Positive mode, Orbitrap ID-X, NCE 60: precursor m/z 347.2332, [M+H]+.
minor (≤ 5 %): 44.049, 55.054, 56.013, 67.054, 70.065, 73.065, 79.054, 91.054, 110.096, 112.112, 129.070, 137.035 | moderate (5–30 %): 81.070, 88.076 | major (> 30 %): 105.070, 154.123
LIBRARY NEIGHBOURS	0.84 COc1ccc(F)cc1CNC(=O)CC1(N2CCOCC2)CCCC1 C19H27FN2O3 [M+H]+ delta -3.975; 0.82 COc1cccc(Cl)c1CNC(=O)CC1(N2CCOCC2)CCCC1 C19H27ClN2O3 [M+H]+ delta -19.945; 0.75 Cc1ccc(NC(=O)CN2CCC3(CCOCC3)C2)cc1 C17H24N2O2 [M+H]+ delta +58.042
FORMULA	C20H30N2O3
FRAGMENTS	154.123 C9H16NO+, 105.070 C8H9+, 88.076 C4H10NO+, 81.070 C6H9+, 79.054 C6H7+
RDBE	7
GROUPS	amide, methoxy, tertiary amine, benzene ring, morpholine
SMILES	COCc1cccc(CNC(=O)CC2(N3CCOCC3)CCCC2)c1
